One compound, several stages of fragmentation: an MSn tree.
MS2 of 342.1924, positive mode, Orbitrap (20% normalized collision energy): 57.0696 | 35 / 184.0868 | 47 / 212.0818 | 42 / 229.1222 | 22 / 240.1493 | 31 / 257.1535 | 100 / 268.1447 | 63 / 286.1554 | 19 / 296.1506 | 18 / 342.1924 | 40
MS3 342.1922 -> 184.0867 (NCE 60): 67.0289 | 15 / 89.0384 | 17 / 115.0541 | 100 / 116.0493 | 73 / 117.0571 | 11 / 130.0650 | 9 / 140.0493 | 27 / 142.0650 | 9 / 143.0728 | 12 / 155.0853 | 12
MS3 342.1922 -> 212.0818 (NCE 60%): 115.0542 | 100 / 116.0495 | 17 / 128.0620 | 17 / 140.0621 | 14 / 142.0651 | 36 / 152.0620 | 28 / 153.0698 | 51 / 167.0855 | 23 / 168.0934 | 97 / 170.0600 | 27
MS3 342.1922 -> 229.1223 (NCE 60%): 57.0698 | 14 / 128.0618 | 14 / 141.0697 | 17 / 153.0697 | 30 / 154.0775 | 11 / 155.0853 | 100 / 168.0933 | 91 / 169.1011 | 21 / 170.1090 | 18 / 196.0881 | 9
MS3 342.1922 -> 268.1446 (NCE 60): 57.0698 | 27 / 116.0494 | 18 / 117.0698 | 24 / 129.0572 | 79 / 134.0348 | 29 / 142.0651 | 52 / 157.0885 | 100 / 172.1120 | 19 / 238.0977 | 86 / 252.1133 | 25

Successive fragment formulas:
C18H24N5O2+ -(C7H14N2O2)-> C11H10N3+
C18H24N5O2+ -(C3H7N5)-> C15H17O2+
{"adduct": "[M+H]+", "formula": "C18H23N5O2", "smiles": "CCOC(=O)C1=C(C)Nc2nnnn2C1c1ccc(C(C)(C)C)cc1"}
